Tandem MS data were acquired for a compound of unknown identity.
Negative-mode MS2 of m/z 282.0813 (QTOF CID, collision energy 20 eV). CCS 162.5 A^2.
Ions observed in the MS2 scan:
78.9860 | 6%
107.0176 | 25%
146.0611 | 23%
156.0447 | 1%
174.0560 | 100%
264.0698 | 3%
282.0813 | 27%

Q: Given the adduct [M-H]-, what is the neutral mass? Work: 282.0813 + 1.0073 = 283.0886 Da.
Filtering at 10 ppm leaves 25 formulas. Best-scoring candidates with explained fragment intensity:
C12H15FN3O2P -0.1 ppm, 100%
C13H17NO4S +2.6 ppm, 100%
C8H18ClN5O2S +5.7 ppm, 99%
C7H18N5O3PS +6.3 ppm, 100%
Parsimony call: C13H17NO4S (+2.6 ppm, RDBE 6) beats C12H15FN3O2P, which covers the fragments equally but needs more heteroatom kinds.
Identify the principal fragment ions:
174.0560 C10H8NO2-, loss of C3H8O2S
146.0611 C9H8NO-, loss of C4H8O3S
107.0176 C3H7O2S-, loss of C10H9NO2
78.9860 CH3O2S-, loss of C12H13NO2
Correct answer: CC(C(=O)NC1c2ccccc2CC1O)S(C)(=O)=O with formula C13H17NO4S
